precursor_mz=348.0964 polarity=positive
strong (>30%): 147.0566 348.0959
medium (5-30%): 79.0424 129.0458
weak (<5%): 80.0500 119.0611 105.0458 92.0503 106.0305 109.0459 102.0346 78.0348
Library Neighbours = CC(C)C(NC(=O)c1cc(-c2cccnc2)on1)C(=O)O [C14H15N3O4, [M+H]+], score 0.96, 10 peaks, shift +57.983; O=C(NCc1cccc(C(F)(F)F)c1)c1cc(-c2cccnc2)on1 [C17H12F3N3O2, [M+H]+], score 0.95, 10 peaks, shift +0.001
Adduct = [M+H]+
Formula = C17H12F3N3O2
Fragments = 80.0500 C5H6N+
Rdbe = 12
Smiles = O=C(NC(c1ccccc1)C(F)(F)F)c1cc(-c2cccnc2)on1
Name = 5-(pyridin-3-yl)-N-(2,2,2-trifluoro-1-phenylethyl)-1,2-oxazole-3-carboxamide
Instrument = Bruker timsTOF Pro 2
Collision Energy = stepped 20/40/60 eV
Ccs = 191.8
